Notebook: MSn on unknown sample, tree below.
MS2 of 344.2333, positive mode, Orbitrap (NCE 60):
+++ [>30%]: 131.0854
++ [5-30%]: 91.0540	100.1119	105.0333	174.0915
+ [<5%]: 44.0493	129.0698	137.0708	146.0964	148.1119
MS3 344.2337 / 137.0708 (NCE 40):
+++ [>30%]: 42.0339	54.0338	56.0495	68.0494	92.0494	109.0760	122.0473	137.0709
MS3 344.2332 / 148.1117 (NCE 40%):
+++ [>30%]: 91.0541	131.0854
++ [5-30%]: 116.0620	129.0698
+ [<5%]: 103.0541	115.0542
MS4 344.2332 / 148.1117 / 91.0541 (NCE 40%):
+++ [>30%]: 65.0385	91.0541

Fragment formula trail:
C20H30N3O2+, minus C13H21NO gives C7H9N2O+
C20H30N3O2+, minus C10H16N2O2 gives C10H14N+, minus C3H7N gives C7H7+
Question: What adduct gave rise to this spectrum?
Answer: [M+H]+
Question: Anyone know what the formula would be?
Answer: C20H29N3O2
Question: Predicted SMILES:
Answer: CC(NC(=O)N1CCCC1c1ccccc1)C(=O)N1CCCCC1C
